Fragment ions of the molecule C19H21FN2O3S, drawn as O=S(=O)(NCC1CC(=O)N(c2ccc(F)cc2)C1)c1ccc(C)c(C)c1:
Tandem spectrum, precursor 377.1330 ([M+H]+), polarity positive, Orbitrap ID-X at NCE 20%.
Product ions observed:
strong (>30%): 377.1330 169.0319
medium (5-30%): 208.1009 125.0634 133.0760 123.0804
weak (<5%): 153.0366
